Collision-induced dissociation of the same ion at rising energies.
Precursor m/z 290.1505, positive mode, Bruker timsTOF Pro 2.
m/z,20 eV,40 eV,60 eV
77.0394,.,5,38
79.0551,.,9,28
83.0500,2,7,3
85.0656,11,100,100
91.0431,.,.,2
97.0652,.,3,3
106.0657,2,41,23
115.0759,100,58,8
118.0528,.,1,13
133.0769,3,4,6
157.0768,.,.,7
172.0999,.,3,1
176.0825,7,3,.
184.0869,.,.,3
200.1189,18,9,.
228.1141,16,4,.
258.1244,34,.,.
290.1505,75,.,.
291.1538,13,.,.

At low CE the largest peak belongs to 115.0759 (C6H11O2+); by high CE, 85.0656 (C5H9O+) is largest.
{"adduct": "[M+H]+", "formula": "C15H19N3O3", "smiles": "c1cc(CC)cc(-c2noc(C3(OC)CCOCC3)n2)n1"}
